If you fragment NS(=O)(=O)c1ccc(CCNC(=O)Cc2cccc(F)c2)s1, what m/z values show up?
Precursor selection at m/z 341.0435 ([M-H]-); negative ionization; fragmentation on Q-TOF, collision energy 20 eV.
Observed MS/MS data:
341.0451 100
260.0555 15
230.9906 55
187.9845 24
175.9846 62
79.9817 10
